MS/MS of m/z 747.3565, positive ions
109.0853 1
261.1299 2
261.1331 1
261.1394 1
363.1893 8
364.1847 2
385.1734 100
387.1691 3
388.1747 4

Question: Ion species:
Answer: [2M+Na]+
Question: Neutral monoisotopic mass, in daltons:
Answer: 362.1842
Question: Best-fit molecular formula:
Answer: C19H26N2O5
Question: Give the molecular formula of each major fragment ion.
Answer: 385.1734 C19H26N2NaO5+
Question: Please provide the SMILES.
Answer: CCOc1ccc(C(=O)N2CCC(NC(=O)C3COCCO3)CC2)cc1
Question: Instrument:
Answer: Bruker timsTOF Pro 2
Question: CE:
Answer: 40 eV
Question: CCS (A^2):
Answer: 281.9
